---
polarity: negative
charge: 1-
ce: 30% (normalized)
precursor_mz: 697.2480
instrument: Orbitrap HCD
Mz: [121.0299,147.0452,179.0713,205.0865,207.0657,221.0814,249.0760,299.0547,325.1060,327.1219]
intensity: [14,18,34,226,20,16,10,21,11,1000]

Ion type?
[M-H]-
Proposed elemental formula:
C36H42O14
Identify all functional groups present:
ester, ketone, phenol, alcohol, methoxy, glycoside, benzene ring
Putative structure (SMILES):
COc1ccc(C=CC(=O)OCC2OC(OC(CCc3ccc(O)c(O)c3)CC(=O)CCc3ccc(O)c(O)c3)C(O)C(O)C2O)cc1OC
